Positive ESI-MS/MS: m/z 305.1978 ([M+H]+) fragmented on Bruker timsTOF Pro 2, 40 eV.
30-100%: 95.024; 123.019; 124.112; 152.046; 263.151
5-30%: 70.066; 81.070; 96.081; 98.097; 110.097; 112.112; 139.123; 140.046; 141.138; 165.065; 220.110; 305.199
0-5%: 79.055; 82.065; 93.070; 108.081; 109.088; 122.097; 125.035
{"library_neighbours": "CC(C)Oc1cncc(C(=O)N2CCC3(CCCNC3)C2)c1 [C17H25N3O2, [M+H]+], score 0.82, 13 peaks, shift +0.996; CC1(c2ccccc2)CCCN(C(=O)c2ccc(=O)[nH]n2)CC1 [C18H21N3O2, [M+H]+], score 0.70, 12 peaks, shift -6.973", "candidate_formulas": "C16H24N4O2 (+2.0 ppm), C15H29ClN2O2 (-4.1 ppm), C15H28O6 (+6.4 ppm); 12 CHNOPSFCl formulas within 10 ppm", "formula": "C16H24N4O2", "fragments": "263.151 C13H19N4O2+; 152.046 C6H6N3O2+; 124.112 C8H14N+; 123.019 C5H3N2O2+; 95.024 C4H3N2O+", "diagnostic_ions": "70.066 = pyrrolinium (proline/pyrrolidine immonium)", "groups": "amide; tertiary amine; pyrrolidine", "smiles": "CC(C)Oc1cnc(C(=O)N2CCC3(CCN(C)C3)C2)cn1"}
